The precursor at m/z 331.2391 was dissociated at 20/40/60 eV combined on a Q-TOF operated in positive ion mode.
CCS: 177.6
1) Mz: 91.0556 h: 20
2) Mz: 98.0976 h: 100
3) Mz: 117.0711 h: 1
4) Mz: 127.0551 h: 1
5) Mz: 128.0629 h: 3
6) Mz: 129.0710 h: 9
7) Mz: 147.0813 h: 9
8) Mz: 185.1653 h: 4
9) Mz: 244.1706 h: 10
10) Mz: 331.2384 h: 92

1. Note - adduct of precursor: [M+H]+
2. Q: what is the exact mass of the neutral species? 330.2307
3. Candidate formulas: C19H35ClO2 (-2.2 ppm), C20H30N2O2 (+3.3 ppm), C10H28F2N8O2 (+4.5 ppm), C15H30F4N2O (+7.3 ppm); 13 CHNOPSFCl formulas within 10 ppm
4. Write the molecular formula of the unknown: C20H30N2O2
5. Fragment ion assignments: 244.1706 C16H22NO+, 98.0976 C6H12N+, 91.0556 C7H7+
6. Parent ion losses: C4H9NO (morpholine) to 244.1706
7. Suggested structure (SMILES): O=C(CCCc1ccccc1)N1CCC(CN2CCOCC2)CC1
